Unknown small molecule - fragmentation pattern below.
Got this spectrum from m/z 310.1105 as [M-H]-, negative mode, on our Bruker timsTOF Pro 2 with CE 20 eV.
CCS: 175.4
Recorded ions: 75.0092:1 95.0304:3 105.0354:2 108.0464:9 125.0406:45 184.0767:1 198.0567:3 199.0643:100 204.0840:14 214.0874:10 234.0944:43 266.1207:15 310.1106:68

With [M-H]- as the ion type, we get M = 310.1105 + 1.0073 = 311.1178.
Of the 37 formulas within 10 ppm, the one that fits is C15H18FNO5 (+2.8 ppm, RDBE 7).
Major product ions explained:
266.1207 C14H17FNO3-, loss of carbon dioxide (CO2)
234.0944 C13H13FNO2-, loss of C2H4O3
204.0840 C12H11FNO-, loss of C3H6O4
199.0643 C12H9NO2-, loss of C3H8FO3
125.0406 C7H6FO-, loss of C8H11NO4
Annotated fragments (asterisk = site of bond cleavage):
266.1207 *C1(COC)CCN(C(=O)c2cccc(OC)c2F)C1
125.0406 *c1cccc(OC)c1F
Formula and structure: C15H18FNO5; C1N(C(=O)c2cccc(OC)c2F)CCC1(COC)C(=O)O
